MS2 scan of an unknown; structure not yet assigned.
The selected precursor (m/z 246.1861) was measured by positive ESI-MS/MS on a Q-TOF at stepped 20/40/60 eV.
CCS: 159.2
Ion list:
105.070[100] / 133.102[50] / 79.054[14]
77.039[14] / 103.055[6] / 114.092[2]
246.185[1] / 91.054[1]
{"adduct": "[M+H]+", "neutral_mass": "245.1780", "precursor_ion": "C16H24NO+", "diagnostic_ions": "77.039 = phenyl", "formula": "C16H23NO", "smiles": "CCC(NC1C=CC(CO)C1)c1ccc(C)cc1"}
